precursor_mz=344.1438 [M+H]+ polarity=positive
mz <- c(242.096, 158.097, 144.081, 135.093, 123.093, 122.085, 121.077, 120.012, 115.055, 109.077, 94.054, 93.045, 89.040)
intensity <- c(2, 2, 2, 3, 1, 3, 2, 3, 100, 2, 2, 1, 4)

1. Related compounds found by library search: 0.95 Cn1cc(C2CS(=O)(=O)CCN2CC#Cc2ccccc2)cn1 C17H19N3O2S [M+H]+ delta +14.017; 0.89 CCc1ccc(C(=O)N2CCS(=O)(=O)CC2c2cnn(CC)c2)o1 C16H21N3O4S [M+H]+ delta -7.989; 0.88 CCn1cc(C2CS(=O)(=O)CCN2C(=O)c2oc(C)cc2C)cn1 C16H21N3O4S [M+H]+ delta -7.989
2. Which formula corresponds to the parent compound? C18H21N3O2S
3. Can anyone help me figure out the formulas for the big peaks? 122.085 C7H10N2+; 120.012 C3H6NO2S+; 115.055 C9H7+
4. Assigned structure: CCn1cc(C2CS(=O)(=O)CCN2CC#Cc2ccccc2)cn1
5. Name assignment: 3-(1-ethyl-1H-pyrazol-4-yl)-4-(3-phenylprop-2-yn-1-yl)-1lambda6-thiomorpholine-1,1-dione
6. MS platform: Bruker timsTOF Pro 2
7. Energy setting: 40 eV
